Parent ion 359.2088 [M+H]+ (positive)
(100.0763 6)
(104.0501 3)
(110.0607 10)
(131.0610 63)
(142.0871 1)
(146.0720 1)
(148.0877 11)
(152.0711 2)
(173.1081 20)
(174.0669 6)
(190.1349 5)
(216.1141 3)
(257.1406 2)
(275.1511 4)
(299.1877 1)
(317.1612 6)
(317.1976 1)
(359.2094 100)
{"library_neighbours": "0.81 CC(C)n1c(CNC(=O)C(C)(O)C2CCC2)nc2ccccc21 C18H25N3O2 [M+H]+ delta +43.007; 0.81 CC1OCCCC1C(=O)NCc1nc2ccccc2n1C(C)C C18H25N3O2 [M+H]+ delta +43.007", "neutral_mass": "358.2005", "candidate_formulas": "C19H26N4O3 (+2.9 ppm), C19H34O2S2 (+4.2 ppm), C15H32ClFN2O4 (-5.4 ppm); 44 CHNOPSFCl formulas within 10 ppm", "formula": "C19H26N4O3", "smiles": "CC(=O)N1CCCC(O)(C(=O)NCc2nc3ccccc3n2C(C)C)C1", "instrument": "Bruker timsTOF Pro 2", "collision_energy": "stepped 20/40/60 eV", "ccs": "182.6"}
